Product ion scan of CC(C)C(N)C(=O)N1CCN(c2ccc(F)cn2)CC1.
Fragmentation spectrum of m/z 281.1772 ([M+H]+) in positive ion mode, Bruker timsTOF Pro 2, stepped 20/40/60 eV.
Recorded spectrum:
   mass/charge        rel_int            ion
      182.1100           1.00      C9H13FN3+
      139.0674           0.60       C7H8FN2+
      281.1784           0.14    C14H22FN4O+
       72.0812           0.11        C4H10N+
       96.0252           0.09        C5H3FN+
      165.0831           0.03      C9H10FN2+
      137.0521           0.03       C7H6FN2+
      112.0560           0.02
      113.0516           0.02       C5H6FN2+
CCS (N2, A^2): 166.8
